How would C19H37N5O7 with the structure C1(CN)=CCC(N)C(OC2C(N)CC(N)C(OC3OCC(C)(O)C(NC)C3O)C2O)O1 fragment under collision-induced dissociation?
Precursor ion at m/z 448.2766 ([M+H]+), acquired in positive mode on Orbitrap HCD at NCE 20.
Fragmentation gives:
strong (>30%): 160.0967 [C7H14NO3+] 254.1499 [C12H20N3O3+] 271.1767 [C12H23N4O3+] 322.1973 [C13H28N3O6+]
medium (5-30%): 109.0758 [C6H9N2+] 112.0756 [C6H10NO+] 118.0861 [C5H12NO2+] 127.0864 [C6H11N2O+] 142.0862 [C7H12NO2+] 163.1077 [C6H15N2O3+] 205.1183 [C8H17N2O4+] 272.1604 [C12H22N3O4+] 289.1875 [C12H25N4O4+] 295.1767 [C14H23N4O3+] 296.1607 [C14H22N3O4+] 313.1871 [C14H25N4O4+] 331.1971 [C14H27N4O5+] 413.2390 [C19H33N4O6+] 430.2654 [C19H36N5O6+]
weak (<5%): 448.2754 [C19H38N5O7+]
